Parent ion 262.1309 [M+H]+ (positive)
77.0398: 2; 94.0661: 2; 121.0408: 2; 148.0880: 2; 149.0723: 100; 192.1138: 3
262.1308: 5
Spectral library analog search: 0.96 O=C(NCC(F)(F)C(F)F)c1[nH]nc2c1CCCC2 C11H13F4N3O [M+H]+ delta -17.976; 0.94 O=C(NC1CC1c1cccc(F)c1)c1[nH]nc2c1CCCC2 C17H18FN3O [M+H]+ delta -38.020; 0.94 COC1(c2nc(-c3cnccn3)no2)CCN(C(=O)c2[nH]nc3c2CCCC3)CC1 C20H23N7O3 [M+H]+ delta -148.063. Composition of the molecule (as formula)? C12H15N5O2. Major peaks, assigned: 149.0723 C8H9N2O+. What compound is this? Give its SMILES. CC(NC(=O)c1[nH]nc2c1CCCC2)c1ncon1. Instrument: Bruker timsTOF Pro 2. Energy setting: stepped 20/40/60 eV. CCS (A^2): 158.4.
